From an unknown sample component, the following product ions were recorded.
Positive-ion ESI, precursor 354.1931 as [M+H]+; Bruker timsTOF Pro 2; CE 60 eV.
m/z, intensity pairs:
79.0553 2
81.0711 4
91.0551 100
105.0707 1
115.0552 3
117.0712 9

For [M+H]+ the neutral molecule weighs 354.1931 - 1.0073 = 353.1858.
Mass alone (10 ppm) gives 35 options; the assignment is C19H23N5O2, error +1.8 ppm, RDBE 11.
Given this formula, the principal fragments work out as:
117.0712 C9H9+, loss of C10H15N5O2
115.0552 C9H7+, loss of C10H17N5O2
91.0551 C7H7+, loss of C12H17N5O2; benzyl/tropylium
81.0711 C6H9+, loss of C13H15N5O2
Annotation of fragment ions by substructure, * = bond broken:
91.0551 *C(*)c1ccccc1
81.0711 *C1CCC(*)CC1
The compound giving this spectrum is 1-[1-(4-phenylcyclohexanecarbonyl)azetidin-3-yl]-1H-1,2,3-triazole-4-carboxamide, C19H23N5O2, SMILES NC(=O)c1cn(C2CN(C(=O)C3CCC(c4ccccc4)CC3)C2)nn1.
